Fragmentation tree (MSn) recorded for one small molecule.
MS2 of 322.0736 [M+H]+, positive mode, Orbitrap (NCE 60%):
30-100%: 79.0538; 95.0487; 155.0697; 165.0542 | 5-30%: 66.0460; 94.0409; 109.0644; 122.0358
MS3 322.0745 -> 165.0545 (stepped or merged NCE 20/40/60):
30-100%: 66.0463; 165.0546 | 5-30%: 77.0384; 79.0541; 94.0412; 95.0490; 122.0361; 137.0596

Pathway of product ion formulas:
C15H16NO5S+ -(C6H7NO2S)-> C9H9O3+
So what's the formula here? C15H15NO5S
Inferred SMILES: c1(C(=O)OC)sccc1NC(=O)c1ccc(OC)c(OC)c1
